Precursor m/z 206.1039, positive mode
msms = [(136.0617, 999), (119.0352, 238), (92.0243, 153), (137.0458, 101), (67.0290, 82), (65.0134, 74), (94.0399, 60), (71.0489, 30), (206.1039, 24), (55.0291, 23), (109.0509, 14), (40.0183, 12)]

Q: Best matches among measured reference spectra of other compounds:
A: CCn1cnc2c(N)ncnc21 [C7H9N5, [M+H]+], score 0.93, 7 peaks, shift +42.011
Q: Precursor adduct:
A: [M+H]+
Q: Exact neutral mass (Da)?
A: 205.0964
Q: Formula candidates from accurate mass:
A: C9H11N5O (+1.3 ppm), C9H19NS2 (+3.6 ppm), C6H12FN5O2 (-4.3 ppm)
Q: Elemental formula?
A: C9H11N5O
Q: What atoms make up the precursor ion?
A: C9H12N5O+
Q: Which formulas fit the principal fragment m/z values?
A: 136.0617 C5H6N5+, 119.0352 C5H3N4+
Q: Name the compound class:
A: Organoheterocyclic compounds > Imidazopyrimidines > Purines and purine derivatives
Q: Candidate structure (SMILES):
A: Nc1ncnc2c1ncn2C1CCCO1
Q: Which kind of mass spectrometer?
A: Orbitrap ID-X, MSn scans merged into one pseudo-MS2
Q: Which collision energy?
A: NCE 15/20/40/60 merged
